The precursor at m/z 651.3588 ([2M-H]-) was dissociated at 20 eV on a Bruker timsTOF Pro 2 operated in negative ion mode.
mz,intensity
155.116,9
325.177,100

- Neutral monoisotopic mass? 326.1842
- Top-ranked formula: C16H26N2O5
- Fragment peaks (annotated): 325.177 C16H25N2O5-
- Determine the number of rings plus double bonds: 5
- Identify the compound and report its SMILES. CC1CC(C(=O)N(C)CC(=O)N2CCCC(C(=O)O)C2)CCO1
